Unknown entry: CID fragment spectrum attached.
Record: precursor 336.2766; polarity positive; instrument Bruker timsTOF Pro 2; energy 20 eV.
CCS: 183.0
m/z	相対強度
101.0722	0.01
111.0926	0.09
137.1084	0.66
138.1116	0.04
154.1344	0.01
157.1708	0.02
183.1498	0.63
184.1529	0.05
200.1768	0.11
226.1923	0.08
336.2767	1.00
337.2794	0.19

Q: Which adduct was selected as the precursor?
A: [M+H]+
Q: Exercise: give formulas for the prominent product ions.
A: 200.1768 C10H22N3O+; 183.1498 C10H19N2O+; 137.1084 C8H13N2+
Q: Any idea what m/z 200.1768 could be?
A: C10H22N3O+
Q: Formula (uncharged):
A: C18H33N5O
Q: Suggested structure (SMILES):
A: Cc1nn(C)c(C)c1C(C)NC(=O)NCCCN1CCC(C)CC1
